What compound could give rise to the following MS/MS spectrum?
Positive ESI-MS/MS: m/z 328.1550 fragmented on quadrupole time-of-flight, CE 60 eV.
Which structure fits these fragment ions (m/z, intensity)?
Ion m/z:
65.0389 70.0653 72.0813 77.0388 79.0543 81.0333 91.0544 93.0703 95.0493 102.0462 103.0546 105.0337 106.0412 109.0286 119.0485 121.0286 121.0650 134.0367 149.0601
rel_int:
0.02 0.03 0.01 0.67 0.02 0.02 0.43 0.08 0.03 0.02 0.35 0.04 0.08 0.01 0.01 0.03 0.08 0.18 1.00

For [M+H]+ the neutral molecule weighs 328.1550 - 1.0073 = 327.1477.
Got 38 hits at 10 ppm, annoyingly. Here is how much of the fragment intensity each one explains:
C12H21N7O2S -0.1 ppm, 100%
C16H22FNO5 -1.5 ppm, 100%
C19H21NO4 +2.0 ppm, 100%
Rather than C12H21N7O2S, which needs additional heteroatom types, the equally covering C19H21NO4 is selected (+2.0 ppm, RDBE 10).
Working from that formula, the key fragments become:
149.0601 C9H9O2+, loss of C10H13NO2
134.0367 C8H6O2+, loss of C11H16NO2
103.0546 C8H7+, loss of C11H15NO4
91.0544 C7H7+, loss of C12H15NO4; benzyl/tropylium
77.0388 C6H5+, loss of C13H17NO4; phenyl
Fragment-to-structure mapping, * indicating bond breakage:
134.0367 *C1COc2ccccc2O1
103.0546 *c1ccc(CC)cc1*
77.0388 *c1ccccc1*
Answer: C19H21NO4, CCc1ccc(C(=O)N(C)CC2COc3ccccc3O2)c(O)c1
